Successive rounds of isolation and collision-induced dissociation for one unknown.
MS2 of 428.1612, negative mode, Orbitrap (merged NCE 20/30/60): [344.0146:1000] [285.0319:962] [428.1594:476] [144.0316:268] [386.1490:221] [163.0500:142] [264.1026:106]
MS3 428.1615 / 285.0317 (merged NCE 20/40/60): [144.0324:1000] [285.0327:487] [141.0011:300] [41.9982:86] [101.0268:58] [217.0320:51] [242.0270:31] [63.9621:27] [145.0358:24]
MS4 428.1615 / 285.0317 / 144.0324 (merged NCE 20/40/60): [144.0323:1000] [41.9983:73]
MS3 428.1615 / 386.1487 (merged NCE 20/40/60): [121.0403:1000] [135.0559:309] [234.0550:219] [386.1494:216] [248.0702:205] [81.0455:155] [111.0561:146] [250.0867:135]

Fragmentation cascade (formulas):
C25H22N3O4-, minus C2H2O gives C23H20N3O3-
ADDUCT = [M-H]-
FORMULA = C25H23N3O4
SMILES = COc1ccc(-c2cc(C(=O)NN=C(C)c3ccc(C)o3)c3ccccc3n2)c(OC)c1
